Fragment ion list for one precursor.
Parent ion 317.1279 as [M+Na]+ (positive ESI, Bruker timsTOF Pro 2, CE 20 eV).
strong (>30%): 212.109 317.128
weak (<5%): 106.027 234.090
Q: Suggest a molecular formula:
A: C15H19FN2O3
Q: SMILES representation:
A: Cc1cc(CN(C)CC(O)COc2ccc(F)cc2)no1
